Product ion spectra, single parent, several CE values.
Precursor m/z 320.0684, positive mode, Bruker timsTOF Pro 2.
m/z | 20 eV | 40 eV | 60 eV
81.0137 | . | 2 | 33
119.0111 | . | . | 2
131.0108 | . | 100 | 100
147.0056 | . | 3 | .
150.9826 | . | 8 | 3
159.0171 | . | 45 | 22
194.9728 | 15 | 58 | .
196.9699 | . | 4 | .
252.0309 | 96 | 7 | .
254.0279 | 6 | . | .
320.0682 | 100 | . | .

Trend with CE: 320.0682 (C12H13F3N3O2S+) dominant early, 131.0108 (C6H2F3+) dominant late.
1. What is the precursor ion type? [M+H]+
2. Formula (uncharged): C12H12F3N3O2S
3. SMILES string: CN(CCn1cccn1)S(=O)(=O)c1cc(F)c(F)c(F)c1
4. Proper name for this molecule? 3,4,5-trifluoro-N-methyl-N-[2-(1H-pyrazol-1-yl)ethyl]benzene-1-sulfonamide
